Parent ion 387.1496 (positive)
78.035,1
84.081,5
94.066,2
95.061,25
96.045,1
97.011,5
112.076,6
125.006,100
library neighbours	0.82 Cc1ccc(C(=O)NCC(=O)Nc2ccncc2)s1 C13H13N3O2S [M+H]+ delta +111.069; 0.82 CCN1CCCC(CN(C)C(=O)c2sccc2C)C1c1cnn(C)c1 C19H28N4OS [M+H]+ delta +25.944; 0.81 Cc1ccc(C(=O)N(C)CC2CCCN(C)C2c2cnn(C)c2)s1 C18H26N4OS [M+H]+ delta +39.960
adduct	[M+H]+
neutral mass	386.1413
candidate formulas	C10H24FN8O3PS (+2.5 ppm), C19H22N4O3S (+2.8 ppm), C9H23ClF4N8S (+8.3 ppm), C13H27ClN4O5S (+8.4 ppm); 120 CHNOPSFCl formulas within 10 ppm
formula	C19H22N4O3S
fragments	125.006 C6H5OS+, 112.076 C6H10NO+, 97.011 C5H5S+, 95.061 C5H7N2+, 84.081 C5H10N+
rdbe	11
groups	amide, pyridine, piperidine, thiophene
smiles	Cc1ccc(C(=O)NCC(=O)N2CCC(C(=O)Nc3ccncc3)CC2)s1
instrument	Bruker timsTOF Pro 2
collision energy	60 eV
ccs	191.3
